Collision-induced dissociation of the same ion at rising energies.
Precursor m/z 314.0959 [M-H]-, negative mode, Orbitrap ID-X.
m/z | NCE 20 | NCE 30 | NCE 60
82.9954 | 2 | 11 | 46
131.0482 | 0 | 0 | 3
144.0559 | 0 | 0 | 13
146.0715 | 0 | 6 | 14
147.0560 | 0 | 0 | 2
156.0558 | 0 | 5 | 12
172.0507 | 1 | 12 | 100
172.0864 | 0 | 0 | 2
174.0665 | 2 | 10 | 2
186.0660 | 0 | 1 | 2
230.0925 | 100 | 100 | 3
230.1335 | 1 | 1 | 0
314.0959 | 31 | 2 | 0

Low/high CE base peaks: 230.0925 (C12H12N3O2-) / 172.0507 (C9H6N3O-).
1. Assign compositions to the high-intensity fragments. 230.0925 C12H12N3O2-; 174.0665 C9H8N3O-; 172.0507 C9H6N3O-; 156.0558 C9H6N3-; 146.0715 C8H8N3-; 144.0559 C8H6N3-; 82.9954 C4H3S-
2. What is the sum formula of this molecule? C16H17N3O2S
3. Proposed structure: O=C(Cn1c(NCCCO)nc2ccccc21)c1cccs1
